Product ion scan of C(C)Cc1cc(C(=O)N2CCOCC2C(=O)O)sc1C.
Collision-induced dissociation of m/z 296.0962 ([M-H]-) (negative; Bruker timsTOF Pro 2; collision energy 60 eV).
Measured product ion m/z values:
(96.0058,9)
(99.0271,21) [C5H7S-]
(110.0192,13) [C6H6S-]
(110.0235,3) [C5H4NO2-]
(139.0595,100) [C8H11S-]
CCS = 173.3
